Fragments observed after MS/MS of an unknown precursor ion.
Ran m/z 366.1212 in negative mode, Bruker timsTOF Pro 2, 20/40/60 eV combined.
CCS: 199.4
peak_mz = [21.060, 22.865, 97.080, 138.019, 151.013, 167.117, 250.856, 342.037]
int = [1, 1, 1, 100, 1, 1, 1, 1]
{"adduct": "[M-H]-", "precursor_ion": "C18H16N5O4-", "formula": "C18H17N5O4", "smiles": "CCn1cnnc1-c1cccc(NC(=O)COc2ccccc2[N+](=O)[O-])c1", "name": "N-[3-(4-ethyl-4H-1,2,4-triazol-3-yl)phenyl]-2-(2-nitrophenoxy)acetamide"}
